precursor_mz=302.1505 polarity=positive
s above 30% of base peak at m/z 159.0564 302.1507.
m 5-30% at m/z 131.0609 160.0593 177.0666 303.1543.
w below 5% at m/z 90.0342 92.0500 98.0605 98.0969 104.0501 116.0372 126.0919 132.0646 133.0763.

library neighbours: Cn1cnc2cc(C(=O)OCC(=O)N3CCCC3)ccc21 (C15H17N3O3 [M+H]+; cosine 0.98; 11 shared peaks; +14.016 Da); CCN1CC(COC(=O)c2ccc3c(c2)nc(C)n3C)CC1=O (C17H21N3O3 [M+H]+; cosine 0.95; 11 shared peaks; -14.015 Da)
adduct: [M+H]+
neutral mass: 301.1426
formula: C16H19N3O3
fragments: 177.0666 C9H9N2O2+; 159.0564 C9H7N2O+; 131.0609 C8H7N2+; 126.0919 C7H12NO+; 116.0372 C7H4N2+
smiles: CCN1CC(COC(=O)c2ccc3c(c2)ncn3C)CC1=O
name: (1-ethyl-5-oxopyrrolidin-3-yl)methyl 1-methyl-1H-1,3-benzodiazole-5-carboxylate
instrument: Bruker timsTOF Pro 2
collision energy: stepped 20/40/60 eV
ccs: 170.3
